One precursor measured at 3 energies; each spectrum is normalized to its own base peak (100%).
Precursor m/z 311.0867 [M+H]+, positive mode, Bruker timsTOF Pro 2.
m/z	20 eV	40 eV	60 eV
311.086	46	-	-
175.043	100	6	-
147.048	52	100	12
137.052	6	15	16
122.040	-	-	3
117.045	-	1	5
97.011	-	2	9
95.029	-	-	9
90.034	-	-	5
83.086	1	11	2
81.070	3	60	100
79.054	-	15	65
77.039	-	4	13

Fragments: 147.048 C6H11O2S+, 137.052 C7H6FN2+, 83.086 C6H11+, 81.070 C6H9+, 79.054 C6H7+, 77.039 C6H5+
Formula: C14H15FN2O3S
Smiles: O=S1(=O)CCCC(Cc2nc(-c3ccccc3F)no2)C1
